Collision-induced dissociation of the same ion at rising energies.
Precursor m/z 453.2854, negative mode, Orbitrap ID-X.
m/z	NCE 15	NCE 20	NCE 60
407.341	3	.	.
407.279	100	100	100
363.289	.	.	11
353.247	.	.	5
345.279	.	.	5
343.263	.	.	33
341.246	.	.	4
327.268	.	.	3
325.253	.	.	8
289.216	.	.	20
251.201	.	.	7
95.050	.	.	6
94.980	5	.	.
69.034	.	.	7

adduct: [M+HCOO]-
fragments: 407.279 C24H39O5-, 363.289 C23H39O3-, 343.263 C23H35O2-, 289.216 C19H29O2-
formula: C24H40O5
np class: Terpenoids / Steroids / Cholane steroids
smiles: CC(CCC(=O)O)C1CCC2C3C(O)CC4CC(O)CCC4(C)C3CC(O)C12C
